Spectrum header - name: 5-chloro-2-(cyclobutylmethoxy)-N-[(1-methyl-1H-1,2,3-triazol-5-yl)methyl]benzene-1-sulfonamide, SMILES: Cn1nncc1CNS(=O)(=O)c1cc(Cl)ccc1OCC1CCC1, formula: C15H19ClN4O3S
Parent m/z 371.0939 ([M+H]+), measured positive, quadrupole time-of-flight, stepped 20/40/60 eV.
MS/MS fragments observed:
* mz:113.0826 ab:100 C4H9N4+
* mz:371.0943 ab:78 C15H20ClN4O3S+
* mz:84.0559 ab:52 C3H6N3+
* mz:111.0670 ab:29 C4H7N4+
* mz:303.0313 ab:29 C10H12ClN4O3S+
* mz:97.0521 ab:9 C3H5N4+
* mz:96.0560 ab:6 C4H6N3+
* mz:142.9900 ab:3
* mz:83.0611 ab:3
* mz:85.0764 ab:2
CCS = 188.7
